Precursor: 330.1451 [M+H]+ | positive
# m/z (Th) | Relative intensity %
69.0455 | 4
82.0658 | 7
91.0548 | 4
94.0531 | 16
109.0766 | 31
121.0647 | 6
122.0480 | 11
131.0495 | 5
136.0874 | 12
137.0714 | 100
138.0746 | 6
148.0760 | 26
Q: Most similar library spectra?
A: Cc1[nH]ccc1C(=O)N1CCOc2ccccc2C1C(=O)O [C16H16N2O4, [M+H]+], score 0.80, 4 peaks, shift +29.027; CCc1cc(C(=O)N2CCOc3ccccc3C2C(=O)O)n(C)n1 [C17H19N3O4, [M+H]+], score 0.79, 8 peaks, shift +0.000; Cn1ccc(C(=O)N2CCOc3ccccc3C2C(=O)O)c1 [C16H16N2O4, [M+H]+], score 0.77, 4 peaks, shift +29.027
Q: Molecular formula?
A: C17H19N3O4
Q: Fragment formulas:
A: 148.0760 C9H10NO+, 137.0714 C7H9N2O+, 109.0766 C6H9N2+
Q: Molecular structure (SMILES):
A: CC(C)c1nc(C(=O)N2CCOc3ccccc3C2C(=O)O)c[nH]1
Q: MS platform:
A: Bruker timsTOF Pro 2
Q: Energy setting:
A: 60 eV
Q: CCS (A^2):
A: 179.3
